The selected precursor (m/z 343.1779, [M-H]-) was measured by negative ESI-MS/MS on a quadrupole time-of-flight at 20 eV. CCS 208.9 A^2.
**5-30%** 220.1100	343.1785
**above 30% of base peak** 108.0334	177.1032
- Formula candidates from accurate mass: C18H24N4O3 (+1.0 ppm), C11H24N10OS (-1.0 ppm), C15H30F2O4S (+5.5 ppm), C16H31F3S2 (+9.4 ppm); 43 CHNOPSFCl formulas within 10 ppm
- Deduce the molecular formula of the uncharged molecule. C18H24N4O3
- Best-matching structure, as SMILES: O=C(Nc1ccc(OC2CCCC2)nc1)NC1CC(=O)N(C2CC2)C1
